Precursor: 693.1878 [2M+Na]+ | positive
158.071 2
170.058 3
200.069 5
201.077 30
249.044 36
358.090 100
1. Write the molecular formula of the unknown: C17H18FNO3S
2. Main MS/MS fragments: 200.069 C10H11NNaO2+
3. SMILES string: COc1ccccc1NC(=O)C(C)S(=O)Cc1cccc(F)c1
4. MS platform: Bruker timsTOF Pro 2
5. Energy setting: stepped 20/40/60 eV
6. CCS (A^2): 253.2
